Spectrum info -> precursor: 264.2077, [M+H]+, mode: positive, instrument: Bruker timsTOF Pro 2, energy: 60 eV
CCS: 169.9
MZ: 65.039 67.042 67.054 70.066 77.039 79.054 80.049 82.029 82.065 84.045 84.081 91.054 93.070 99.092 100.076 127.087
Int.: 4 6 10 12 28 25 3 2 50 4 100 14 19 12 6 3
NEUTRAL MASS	263.1998
PRECURSOR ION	C15H26N3O+
FRAGMENTS	93.070 C7H9+; 84.081 C5H10N+; 82.065 C5H8N+; 79.054 C6H7+; 77.039 C6H5+
DIAGNOSTIC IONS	84.081 = tetrahydropyridinium (piperidine type)
FORMULA	C15H25N3O
RDBE	5
GROUPS	primary amine; urea; piperidine
SMILES	NC1CCCN(C(=O)NCC2CC3C=CC2CC3)C1
NAME	3-amino-N-({bicyclo[2.2.2]oct-5-en-2-yl}methyl)piperidine-1-carboxamide
